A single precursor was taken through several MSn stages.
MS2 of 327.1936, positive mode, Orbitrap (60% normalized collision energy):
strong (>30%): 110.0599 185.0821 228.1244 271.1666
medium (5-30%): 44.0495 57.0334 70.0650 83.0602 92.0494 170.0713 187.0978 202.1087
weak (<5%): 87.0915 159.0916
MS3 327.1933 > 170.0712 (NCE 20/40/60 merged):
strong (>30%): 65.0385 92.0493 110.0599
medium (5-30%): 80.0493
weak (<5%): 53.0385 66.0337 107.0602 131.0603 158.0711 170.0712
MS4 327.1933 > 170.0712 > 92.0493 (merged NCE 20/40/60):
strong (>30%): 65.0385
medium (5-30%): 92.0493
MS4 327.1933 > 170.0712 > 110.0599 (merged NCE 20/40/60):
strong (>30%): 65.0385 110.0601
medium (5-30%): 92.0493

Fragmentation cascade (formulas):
C17H23N6O+ -(C7H15N3O)-> C10H8N3+ -(C4H2N2)-> C6H6N+
Determine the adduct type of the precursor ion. [M+H]+. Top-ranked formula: C17H22N6O. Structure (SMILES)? CCC(=O)N1CCN(c2ccc(Nc3cccc(C)n3)nn2)CC1.
